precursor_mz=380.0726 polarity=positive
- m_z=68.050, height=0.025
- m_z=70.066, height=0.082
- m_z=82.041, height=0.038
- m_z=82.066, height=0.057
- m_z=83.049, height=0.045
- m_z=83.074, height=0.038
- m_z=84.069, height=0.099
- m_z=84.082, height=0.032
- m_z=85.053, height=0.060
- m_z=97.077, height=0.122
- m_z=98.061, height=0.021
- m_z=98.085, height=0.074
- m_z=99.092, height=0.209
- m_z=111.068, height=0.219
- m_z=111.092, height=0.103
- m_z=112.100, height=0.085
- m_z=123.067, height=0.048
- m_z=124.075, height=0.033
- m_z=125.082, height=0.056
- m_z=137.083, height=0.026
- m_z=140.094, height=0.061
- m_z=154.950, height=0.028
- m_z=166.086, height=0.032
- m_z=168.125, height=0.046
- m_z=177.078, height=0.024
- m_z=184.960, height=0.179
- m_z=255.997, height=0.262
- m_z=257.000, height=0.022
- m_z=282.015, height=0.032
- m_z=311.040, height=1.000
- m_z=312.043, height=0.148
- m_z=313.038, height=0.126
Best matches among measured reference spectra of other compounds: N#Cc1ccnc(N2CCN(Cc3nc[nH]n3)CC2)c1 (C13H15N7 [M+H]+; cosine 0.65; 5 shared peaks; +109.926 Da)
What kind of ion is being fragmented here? [M+H]+
Give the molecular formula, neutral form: C15H18BrN5O2
Which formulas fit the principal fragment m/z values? 311.040 C13H16BrN2O2+; 255.997 C10H11BrNO2+; 111.068 C4H7N4+
Proposed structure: O=C(COc1ccc(Br)cc1)N1CCN(Cc2nc[nH]n2)CC1
Instrument: Bruker timsTOF Pro 2
Collision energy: 40 eV
CCS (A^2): 180.0
